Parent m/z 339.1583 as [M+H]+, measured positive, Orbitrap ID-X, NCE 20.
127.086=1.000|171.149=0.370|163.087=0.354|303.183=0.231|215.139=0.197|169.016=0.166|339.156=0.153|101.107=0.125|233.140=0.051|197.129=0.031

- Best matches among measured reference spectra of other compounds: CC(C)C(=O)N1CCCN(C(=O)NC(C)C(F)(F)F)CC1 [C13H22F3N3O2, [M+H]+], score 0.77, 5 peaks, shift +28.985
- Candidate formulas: C16H23ClN4O2 (+0.2 ppm), C12H24FN4O4P (-2.7 ppm), C11H24Cl2N8 (+2.7 ppm); 29 CHNOPSFCl formulas within 5 ppm
- So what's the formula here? C16H23ClN4O2
- What's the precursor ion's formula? C16H24ClN4O2+
- Main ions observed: 303.183 C16H23N4O2+; 171.149 C9H19N2O+; 169.016 C7H6ClN2O+; 163.087 C9H11N2O+; 127.086 C6H11N2O+
- What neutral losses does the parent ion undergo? ClH (hydrogen chloride) to 303.183
- Predicted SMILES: Cc1c(Cl)cncc1NC(=O)N1CCCN(C(=O)C(C)C)CC1
